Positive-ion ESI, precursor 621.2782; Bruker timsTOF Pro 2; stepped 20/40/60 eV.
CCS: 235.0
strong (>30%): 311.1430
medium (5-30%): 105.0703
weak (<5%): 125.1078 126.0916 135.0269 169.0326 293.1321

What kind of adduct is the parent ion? [2M+H]+
What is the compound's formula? C15H22N2O3S
Fragment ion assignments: 126.0916 C7H12NO+; 105.0703 C8H9+
Top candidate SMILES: CCc1ccccc1S(=O)(=O)NCC1CCN(C)C(=O)C1
